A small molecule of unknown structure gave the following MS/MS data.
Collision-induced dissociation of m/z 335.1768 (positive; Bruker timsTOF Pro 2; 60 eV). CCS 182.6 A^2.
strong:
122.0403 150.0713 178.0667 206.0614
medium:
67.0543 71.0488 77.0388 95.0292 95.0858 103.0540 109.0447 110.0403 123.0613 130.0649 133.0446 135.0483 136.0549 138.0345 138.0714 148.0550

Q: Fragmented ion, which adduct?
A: [M+H]+
Q: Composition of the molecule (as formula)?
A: C18H23FN2O3
Q: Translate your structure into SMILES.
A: C(CNC(=O)C1CCN(c2ccc(F)cc2)C1=O)C1CCCCO1
